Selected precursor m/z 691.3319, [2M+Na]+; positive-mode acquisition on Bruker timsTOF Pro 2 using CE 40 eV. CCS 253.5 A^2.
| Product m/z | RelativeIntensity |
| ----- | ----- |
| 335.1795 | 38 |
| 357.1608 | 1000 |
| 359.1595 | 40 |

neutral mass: 334.1715
formula: C18H26N2O2S
precursor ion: C36H52N4NaO4S2+
fragments: 357.1608 C18H26N2NaO2S+
